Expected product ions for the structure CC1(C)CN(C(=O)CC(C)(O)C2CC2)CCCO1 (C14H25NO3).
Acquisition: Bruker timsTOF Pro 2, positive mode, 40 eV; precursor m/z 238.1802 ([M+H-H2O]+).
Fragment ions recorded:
Intense (over 30%): [73.0659 [C4H9O+]	79.0550 [C6H7+]	81.0707 [C6H9+]	84.0452 [C4H6NO+]	84.0816 [C5H10N+]	130.1233 [C7H16NO+]]
Moderate (5 to 30%): [77.0390	82.0659 [C5H8N+]	86.0972 [C5H12N+]	98.0608 [C5H8NO+]	112.0764 [C6H10NO+]	112.1127 [C7H14N+]]
CCS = 153.6
